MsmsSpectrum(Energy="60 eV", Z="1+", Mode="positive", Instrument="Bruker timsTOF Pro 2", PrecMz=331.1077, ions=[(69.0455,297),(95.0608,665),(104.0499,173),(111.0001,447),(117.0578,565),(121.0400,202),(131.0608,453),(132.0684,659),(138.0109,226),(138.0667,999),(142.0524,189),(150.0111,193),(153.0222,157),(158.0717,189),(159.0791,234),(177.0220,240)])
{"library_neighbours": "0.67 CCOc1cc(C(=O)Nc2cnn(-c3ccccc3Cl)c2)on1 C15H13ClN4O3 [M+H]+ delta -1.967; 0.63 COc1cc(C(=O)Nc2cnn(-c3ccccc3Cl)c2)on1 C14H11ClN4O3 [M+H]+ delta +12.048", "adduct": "[M+H]+", "formula": "C15H15ClN6O", "fragments": "177.0220 C9H6ClN2+; 158.0717 C9H8N3+; 142.0524 C9H6N2+; 138.0667 C6H8N3O+; 121.0400 C6H5N2O+; 111.0001 C6H4Cl+; 95.0608 C5H7N2+; 69.0455 C3H5N2+", "groups": "urea; benzene ring; pyrazole; aryl chloride", "smiles": "Cc1n[nH]c(C)c1NC(=O)Nc1ccn(-c2ccccc2Cl)n1"}
